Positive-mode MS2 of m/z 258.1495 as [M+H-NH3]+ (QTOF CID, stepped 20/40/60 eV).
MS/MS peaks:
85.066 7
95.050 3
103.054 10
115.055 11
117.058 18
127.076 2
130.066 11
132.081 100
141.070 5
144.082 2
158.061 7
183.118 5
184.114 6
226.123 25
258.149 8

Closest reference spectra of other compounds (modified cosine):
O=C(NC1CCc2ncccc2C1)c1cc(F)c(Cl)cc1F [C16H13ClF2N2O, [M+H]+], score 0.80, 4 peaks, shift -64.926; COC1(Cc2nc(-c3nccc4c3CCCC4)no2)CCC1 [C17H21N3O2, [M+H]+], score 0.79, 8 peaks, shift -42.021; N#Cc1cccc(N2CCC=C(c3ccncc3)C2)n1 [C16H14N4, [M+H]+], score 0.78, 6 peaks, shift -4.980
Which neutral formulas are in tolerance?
C16H22N2O2 (+2.4 ppm), C14H27O3P (-3.7 ppm), C15H27ClO2 (-4.3 ppm), C13H26N2O2S (-9.9 ppm); 9 CHNOPSFCl formulas within 10 ppm
Molecular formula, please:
C16H22N2O2
Fragmentation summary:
226.123 C15H16NO+; 132.081 C9H10N+; 117.058 C8H7N+
Structure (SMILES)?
COC1(CC(=O)NC2Cc3ccccc3C2N)CCC1
